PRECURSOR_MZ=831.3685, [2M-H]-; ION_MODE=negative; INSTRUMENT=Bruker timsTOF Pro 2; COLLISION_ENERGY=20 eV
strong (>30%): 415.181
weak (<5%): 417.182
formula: C21H28N4O3S
fragments: 415.181 C21H27N4O3S-
